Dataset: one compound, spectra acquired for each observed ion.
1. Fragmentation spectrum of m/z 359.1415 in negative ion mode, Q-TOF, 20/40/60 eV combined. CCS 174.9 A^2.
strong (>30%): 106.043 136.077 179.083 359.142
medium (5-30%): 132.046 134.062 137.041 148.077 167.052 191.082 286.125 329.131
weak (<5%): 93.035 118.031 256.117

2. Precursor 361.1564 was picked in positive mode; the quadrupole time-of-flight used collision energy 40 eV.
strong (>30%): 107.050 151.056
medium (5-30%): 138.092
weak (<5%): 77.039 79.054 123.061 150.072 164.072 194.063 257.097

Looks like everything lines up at 360.1488 from 359.1415 as [M-H]-; 360.1491 from 361.1564 as [M+H]+ neutral.
Q: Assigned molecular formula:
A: C19H21FN2O4
Q: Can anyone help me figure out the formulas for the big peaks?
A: from the [M-H]- precursor, 329.131 C18H18FN2O3-; 191.082 C10H11N2O2-; 179.083 C9H11N2O2-; 137.041 C8H6FO-; 136.077 C8H10NO-
Q: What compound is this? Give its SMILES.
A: CN(Cc1cccc(O)c1)C(=O)NCCc1cc(F)cc2c1OCOC2
